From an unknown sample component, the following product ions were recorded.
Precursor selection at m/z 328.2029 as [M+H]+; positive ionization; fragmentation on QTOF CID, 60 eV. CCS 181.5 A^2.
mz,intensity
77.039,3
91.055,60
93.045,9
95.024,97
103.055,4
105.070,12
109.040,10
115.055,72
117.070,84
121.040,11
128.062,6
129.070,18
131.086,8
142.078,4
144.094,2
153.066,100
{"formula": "C19H25N3O2", "smiles": "COCCn1ccc(C(=O)N2C(C)CC(c3ccccc3)C2C)n1"}
